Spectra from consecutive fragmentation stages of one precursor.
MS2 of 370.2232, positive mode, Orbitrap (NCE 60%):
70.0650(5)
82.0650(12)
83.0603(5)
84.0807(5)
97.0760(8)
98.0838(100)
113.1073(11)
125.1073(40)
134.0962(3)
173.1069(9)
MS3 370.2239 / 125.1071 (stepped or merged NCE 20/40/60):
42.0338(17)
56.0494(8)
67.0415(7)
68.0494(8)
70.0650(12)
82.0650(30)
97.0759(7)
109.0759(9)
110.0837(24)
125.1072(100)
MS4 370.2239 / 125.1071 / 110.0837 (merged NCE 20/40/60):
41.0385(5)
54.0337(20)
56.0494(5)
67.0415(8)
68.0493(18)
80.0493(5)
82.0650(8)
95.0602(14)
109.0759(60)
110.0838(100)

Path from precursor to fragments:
C20H28N5O2+, minus C13H15N3O2 gives C7H13N2+, minus CH3 gives C6H10N2+
Adduct	[M+H]+
Formula	C20H27N5O2
Smiles	CC(C(=O)NC1CC1)N1CCN(CCc2nc(-c3ccccc3)no2)CC1
